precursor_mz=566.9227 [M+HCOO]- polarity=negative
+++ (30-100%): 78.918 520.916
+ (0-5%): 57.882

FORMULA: C20H16Br2N2O3S
PRECURSOR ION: C21H17Br2N2O5S-
FRAGMENTS: 520.916 C20H15Br2N2O3S-; 78.918 Br-
DIAGNOSTIC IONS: 78.918 = bromide
CLASS: Benzene and substituted derivatives / Anilides
SMILES: O=C(Nc1ccc(Br)cc1)c1ccc(Br)c(S(=O)(=O)NCc2ccccc2)c1
NAME: RS-1
INSTRUMENT: Orbitrap ID-X
COLLISION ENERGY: 20% (normalized)
